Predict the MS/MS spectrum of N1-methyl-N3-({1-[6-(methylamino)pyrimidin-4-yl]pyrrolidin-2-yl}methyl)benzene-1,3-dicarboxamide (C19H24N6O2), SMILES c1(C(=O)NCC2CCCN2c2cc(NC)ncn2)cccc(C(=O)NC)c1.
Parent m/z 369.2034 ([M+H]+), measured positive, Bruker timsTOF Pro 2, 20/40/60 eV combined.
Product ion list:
strong (>30%): 191.1295 [C10H15N4+] 369.2038 [C19H25N6O2+]
medium (5-30%): 106.0656 [C7H8N+] 134.0607 [C8H8NO+] 137.0825 [C6H9N4+] 162.0552 [C9H8NO2+] 163.0981 [C8H11N4+]
weak (<5%): 81.0452 [C4H5N2+] 103.0182 [C7H3O+] 133.0288 [C8H5O2+] 149.0848 189.1139 [C10H13N4+] 338.1614 [C18H20N5O2+]
Ion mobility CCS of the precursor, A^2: 180.5
